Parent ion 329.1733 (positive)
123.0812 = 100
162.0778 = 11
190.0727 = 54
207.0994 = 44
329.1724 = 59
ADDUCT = [M+H]+
NEUTRAL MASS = 328.1648
FORMULA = C16H20N6O2
SMILES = C(C(=O)NC(C)c1cc(C)oc1C)N(C)c1ncnc2nc[nH]c12
NAME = N-[1-(2,5-dimethylfuran-3-yl)ethyl]-2-[methyl(7H-purin-6-yl)amino]acetamide
INSTRUMENT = Bruker timsTOF Pro 2
COLLISION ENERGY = 20 eV
CCS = 182.6
